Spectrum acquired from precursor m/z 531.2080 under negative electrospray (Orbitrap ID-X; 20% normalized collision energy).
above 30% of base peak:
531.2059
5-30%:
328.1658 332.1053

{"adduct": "[M-H]-", "candidate_formulas": "C26H33FN4O5S (-0.6 ppm), C26H39ClFO6P (-0.8 ppm), C34H32ClF3 (+1.5 ppm), C28H34ClF5O2 (-2.8 ppm), C28H35Cl2FN4O (-3.6 ppm); 211 CHNOPSFCl formulas within 5 ppm", "formula": "C26H33FN4O5S", "fragments": "328.1658 C18H22N3O3-", "smiles": "Cc1ncsc1-c1ccc(CNC(=O)C2CC(O)CN2C(=O)C(NC(=O)C2(F)CC2)C(C)(C)C)c(O)c1"}
